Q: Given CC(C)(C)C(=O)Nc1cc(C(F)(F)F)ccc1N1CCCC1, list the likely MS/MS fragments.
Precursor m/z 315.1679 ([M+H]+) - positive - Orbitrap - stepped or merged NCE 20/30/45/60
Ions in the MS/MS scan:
41.0384 27
57.0696 698
178.0431 50
231.1102 46
297.1573 105
315.1677 999
